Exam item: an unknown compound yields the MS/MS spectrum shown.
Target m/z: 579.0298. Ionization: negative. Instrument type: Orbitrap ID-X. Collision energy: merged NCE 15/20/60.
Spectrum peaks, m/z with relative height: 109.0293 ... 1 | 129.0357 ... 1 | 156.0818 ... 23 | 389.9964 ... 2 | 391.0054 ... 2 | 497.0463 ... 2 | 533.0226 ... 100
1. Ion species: [M+HCOO]-
2. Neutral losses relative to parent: CH2O2 (formic acid from the adduct) to 533.0226
3. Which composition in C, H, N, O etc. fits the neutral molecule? C25H18Cl3FN2O4
4. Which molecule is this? Safusidenib
5. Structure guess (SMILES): Cc1cn(C(=O)c2c(-c3c(Cl)cc(Cl)cc3Cl)noc2C(C)(C)F)c2cccc(C=CC(=O)O)c12
